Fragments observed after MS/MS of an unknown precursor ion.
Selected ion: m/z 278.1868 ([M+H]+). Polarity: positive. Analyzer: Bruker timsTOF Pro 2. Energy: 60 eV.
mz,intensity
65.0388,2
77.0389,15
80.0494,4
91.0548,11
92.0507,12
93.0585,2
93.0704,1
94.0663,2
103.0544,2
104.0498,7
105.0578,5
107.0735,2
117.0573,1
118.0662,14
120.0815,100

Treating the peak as [M+H]+ leaves a neutral of 278.1868 - 1.0073 = 277.1795 Da.
10 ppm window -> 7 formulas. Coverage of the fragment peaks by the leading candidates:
C15H23N3O2 +1.8 ppm, 100%
C12H24FN3O3 -2.3 ppm, 8%
C8H20FN9O +7.4 ppm, 17%
Most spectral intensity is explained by C15H23N3O2; it sits at +1.8 ppm with RDBE 6.
Product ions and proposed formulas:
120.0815 C8H10N+, loss of C7H14N2O2
118.0662 C8H8N+, loss of C7H16N2O2
92.0507 C6H6N+, loss of C9H18N2O2
91.0548 C7H7+, loss of C8H17N3O2
77.0389 C6H5+, loss of C9H19N3O2
Fragment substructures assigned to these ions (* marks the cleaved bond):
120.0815 *CCc1ccncc1C
118.0662 *CCc1ccncc1C
92.0507 *c1ccncc1C
It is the C15H23N3O2 compound drawn as CCC1CN(C(=O)NCCc2ccncc2C)CCO1.
